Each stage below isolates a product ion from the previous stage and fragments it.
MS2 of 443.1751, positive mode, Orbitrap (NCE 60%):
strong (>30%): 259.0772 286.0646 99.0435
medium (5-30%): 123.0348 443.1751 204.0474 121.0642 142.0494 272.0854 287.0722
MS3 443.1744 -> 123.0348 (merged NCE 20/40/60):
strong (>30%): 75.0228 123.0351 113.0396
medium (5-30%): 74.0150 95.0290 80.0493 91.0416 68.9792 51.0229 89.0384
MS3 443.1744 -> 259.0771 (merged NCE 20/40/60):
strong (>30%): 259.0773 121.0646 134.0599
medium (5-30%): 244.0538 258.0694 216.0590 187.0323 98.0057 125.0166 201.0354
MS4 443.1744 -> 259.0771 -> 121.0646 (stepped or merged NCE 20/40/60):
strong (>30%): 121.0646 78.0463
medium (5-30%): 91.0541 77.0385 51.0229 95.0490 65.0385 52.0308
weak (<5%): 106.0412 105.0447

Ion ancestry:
C22H27N4O4S+ -(C9H14NO3)-> C13H13N3OS+
ADDUCT: [M+H]+
FORMULA: C22H26N4O4S
CLASS: Azoles
SMILES: C1COC2(CCN(C(=O)c3cc4nc(N(C)C)n(-c5ccc(OC)cc5)c4s3)CC2)O1
